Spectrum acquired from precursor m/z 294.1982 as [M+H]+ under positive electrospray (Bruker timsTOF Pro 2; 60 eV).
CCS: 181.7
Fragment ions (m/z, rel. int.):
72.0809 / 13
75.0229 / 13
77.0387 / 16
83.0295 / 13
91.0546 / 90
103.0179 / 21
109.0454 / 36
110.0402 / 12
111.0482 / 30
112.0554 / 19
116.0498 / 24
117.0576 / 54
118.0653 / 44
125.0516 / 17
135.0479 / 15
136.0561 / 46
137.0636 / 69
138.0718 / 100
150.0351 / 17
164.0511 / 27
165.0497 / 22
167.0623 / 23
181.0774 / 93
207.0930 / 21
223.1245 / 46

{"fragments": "223.1245 C12H16FN2O+; 181.0774 C9H10FN2O+; 138.0718 C8H9FN+; 137.0636 C8H8FN+; 136.0561 C8H7FN+; 118.0653 C8H8N+; 117.0576 C8H7N+; 109.0454 C7H6F+", "formula": "C16H24FN3O", "smiles": "c1c(C(=O)NC(C)C)ccc(N2CCN(CC)CC2)c1F"}
